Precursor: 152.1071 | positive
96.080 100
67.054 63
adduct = [M+H-2H2O]+
neutral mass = 187.1208
formula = C9H17NO3
groups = carboxylic acid; secondary amine; pyrrolidine
smiles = CC(C)(C)OC1CNC(C(=O)O)C1
name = H-Hyp(tBu)-OH
instrument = Orbitrap ID-X
collision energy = NCE 60
